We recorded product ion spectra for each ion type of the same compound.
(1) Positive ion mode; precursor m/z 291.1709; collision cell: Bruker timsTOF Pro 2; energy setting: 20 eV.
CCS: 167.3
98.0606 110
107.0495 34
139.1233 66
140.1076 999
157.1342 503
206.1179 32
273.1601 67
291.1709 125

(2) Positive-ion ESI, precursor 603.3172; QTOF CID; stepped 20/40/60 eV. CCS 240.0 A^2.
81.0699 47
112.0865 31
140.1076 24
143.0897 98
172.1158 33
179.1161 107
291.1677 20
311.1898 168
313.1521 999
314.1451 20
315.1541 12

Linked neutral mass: 290.1636 from 291.1709 as [M+H]+, 290.1640 from 603.3172 as [2M+Na]+
formula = C16H22N2O3
fragments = from the [M+H]+ precursor, 273.1601 C16H21N2O2+; 157.1342 C8H17N2O+; 140.1076 C8H14NO+; 139.1233 C8H15N2+; 98.0606 C5H8NO+
smiles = CC(CCN1CCCC1=O)NC(=O)Cc1ccccc1O
